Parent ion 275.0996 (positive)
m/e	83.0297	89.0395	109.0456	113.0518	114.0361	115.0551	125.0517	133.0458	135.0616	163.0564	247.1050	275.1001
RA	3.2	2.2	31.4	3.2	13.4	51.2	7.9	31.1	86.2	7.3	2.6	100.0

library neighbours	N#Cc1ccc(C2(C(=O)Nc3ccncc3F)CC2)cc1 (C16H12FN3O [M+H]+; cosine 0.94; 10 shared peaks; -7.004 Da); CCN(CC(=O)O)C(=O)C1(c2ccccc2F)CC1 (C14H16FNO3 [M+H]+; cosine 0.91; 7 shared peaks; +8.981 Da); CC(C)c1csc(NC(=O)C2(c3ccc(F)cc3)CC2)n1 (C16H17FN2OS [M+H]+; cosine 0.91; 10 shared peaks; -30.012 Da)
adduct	[M+H]+
formula	C15H12F2N2O
fragments	163.0564 C10H8FO+
rdbe	10
name	1-(3-fluorophenyl)-N-(3-fluoropyridin-4-yl)cyclopropane-1-carboxamide
smiles	O=C(Nc1ccncc1F)C1(c2cccc(F)c2)CC1
instrument	Bruker timsTOF Pro 2
collision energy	stepped 20/40/60 eV
ccs	162.5
